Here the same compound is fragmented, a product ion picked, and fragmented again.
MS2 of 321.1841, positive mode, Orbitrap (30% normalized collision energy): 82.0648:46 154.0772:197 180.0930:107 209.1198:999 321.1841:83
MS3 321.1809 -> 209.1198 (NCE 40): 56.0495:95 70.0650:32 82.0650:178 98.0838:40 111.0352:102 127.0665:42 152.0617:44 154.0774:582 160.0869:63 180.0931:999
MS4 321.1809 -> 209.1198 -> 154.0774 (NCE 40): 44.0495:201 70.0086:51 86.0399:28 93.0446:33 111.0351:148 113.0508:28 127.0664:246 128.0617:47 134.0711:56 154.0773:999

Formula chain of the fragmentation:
C15H22FN6O+ -(C5H8N2O)-> C10H14FN4+ -(C3H5N)-> C7H9FN3+
Question: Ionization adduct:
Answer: [M+H]+
Question: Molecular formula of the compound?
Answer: C15H21FN6O
Question: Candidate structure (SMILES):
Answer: o1nc(C(C)C)nc1CN1CCN(c2ncnc(C)c2F)CC1
